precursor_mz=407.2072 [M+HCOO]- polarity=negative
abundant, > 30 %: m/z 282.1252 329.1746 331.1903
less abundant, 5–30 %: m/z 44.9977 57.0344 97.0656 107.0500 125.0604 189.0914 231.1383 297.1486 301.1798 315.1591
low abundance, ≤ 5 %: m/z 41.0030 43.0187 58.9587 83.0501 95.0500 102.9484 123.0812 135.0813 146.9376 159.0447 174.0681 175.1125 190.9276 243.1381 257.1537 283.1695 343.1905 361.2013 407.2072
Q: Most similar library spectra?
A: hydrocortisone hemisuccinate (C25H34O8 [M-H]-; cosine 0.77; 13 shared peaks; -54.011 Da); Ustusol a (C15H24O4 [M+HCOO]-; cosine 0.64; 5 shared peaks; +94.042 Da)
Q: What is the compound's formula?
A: C21H30O5
Q: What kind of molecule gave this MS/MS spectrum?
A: Lipids and lipid-like molecules > Steroids and steroid derivatives > Hydroxysteroids
Q: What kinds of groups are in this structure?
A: ketone, alcohol, steroid-type tetracycle
Q: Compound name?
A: hydrocortisone
Q: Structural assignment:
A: CC12CCC(=O)C=C1CCC1C2C(O)CC2(C)C1CCC2(O)C(=O)CO
Q: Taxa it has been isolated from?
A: Homo sapiens
Q: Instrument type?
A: Orbitrap ID-X, MSn scans merged into one pseudo-MS2
Q: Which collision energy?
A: stepped or merged NCE 20/30/40/60
